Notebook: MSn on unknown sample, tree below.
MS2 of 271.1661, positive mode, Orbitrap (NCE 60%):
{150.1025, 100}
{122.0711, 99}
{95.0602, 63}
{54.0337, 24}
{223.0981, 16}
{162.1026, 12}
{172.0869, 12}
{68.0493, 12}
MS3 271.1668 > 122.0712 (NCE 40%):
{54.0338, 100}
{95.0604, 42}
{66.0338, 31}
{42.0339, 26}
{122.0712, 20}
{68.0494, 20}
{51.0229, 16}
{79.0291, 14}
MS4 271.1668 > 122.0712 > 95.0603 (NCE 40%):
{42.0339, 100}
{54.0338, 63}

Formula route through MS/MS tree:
C14H19N6+ -(C8H11N3)-> C6H8N3+ -(CHN)-> C5H7N2+
ADDUCT: [M+H]+
FORMULA: C14H18N6
SMILES: Cn1nc(N)c2c1CN(c1ncnc3c1CCCC3)C2
NAME: 1-methyl-5-(5,6,7,8-tetrahydroquinazolin-4-yl)-1H,4H,5H,6H-pyrrolo[3,4-c]pyrazol-3-amine
